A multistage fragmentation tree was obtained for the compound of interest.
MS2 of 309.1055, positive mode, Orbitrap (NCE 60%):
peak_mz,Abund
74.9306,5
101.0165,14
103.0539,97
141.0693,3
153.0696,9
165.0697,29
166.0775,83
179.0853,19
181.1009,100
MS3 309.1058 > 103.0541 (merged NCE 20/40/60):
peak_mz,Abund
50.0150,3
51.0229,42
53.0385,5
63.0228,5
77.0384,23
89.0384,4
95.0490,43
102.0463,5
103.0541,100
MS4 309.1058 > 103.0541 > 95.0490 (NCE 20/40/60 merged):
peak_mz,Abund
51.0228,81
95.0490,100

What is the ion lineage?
C18H17N2OS+ -(C10H10N2OS)-> C8H7+
- State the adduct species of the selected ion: [M+H]+
- What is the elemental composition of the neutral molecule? C18H16N2OS
- What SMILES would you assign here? CC(C(=O)Nc1nccs1)(c1ccccc1)c1ccccc1
